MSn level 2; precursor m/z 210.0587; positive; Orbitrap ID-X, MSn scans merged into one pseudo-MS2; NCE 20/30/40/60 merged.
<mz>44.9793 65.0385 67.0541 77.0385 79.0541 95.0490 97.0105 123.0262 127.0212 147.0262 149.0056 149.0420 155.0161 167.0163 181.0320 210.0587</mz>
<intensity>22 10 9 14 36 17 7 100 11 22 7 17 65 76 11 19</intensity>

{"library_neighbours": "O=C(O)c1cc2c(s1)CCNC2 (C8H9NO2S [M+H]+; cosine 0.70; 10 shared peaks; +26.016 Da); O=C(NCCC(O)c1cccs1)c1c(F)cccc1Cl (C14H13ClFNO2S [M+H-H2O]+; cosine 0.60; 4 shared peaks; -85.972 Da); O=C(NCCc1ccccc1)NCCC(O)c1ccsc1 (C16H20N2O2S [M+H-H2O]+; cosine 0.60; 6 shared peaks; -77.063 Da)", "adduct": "[M+H]+", "formula": "C10H11NO2S", "precursor_ion": "C10H12NO2S+", "groups": "carboxylic acid; tertiary amine; thiophene", "smiles": "O=C(O)c1cc2c(s1)CN(C1CC1)C2"}
